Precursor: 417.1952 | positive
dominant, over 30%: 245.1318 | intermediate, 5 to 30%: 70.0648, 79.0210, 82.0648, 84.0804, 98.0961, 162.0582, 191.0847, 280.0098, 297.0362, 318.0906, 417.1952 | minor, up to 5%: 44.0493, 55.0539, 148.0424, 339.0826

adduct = [M+H]+
neutral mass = 416.1882
formula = C21H28N4O3S
fragments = 245.1318 C11H21N2O2S+; 191.0847 C7H15N2O2S+; 98.0961 C6H12N+
diagnostic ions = 70.0648 = pyrrolinium (proline/pyrrolidine immonium)
smiles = C1CCCCN(S(=O)(=O)N2CCC(COc3ccc(-c4ccccc4)nn3)C2)C1
instrument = Orbitrap ID-X
collision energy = NCE 20/30/60 merged
